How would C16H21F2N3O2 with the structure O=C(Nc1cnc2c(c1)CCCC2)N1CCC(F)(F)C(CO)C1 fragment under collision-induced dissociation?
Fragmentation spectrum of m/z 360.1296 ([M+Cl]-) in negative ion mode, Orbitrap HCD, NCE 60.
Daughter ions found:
41.9981/0.07 <CNO->
92.0500/0.08 <C6H6N->
106.0294/0.15
108.0451/0.09 <C6H6NO->
110.0408/0.06 <C6H5FN->
130.0670/0.08 <C6H9FNO->
136.0401/0.08 <C7H6NO2->
147.0921/1.00 <C9H11N2->
